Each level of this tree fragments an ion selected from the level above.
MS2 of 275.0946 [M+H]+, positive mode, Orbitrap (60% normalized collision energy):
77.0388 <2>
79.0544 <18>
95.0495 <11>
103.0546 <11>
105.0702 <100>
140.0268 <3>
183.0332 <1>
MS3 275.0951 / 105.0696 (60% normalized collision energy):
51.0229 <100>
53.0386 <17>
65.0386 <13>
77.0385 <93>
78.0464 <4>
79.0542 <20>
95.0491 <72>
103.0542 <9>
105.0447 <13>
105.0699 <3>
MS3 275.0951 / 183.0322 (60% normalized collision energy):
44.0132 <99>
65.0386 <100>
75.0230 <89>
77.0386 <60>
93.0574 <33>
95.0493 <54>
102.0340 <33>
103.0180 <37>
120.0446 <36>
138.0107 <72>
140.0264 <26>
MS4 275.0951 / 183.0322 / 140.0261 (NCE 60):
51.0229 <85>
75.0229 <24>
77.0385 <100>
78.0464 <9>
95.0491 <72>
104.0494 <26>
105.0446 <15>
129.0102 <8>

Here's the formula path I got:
C15H16ClN2O+, minus C7H7ClN2O gives C8H9+
C15H16ClN2O+, minus C7H8 gives C8H8ClN2O+, minus CHNO gives C7H7ClN+
FORMULA	C15H15ClN2O
SMILES	Cc1ccccc1CNc1cc(C(N)=O)ccc1Cl
